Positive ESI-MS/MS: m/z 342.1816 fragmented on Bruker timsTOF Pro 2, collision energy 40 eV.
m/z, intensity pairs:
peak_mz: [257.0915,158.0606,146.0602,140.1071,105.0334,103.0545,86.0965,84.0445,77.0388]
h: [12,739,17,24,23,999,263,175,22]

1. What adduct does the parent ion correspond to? [M+H]+
2. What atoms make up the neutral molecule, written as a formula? C19H23N3O3
3. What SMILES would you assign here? CC(C)CN1CC(C(=O)NCc2ncc(-c3ccccc3)o2)CC1=O
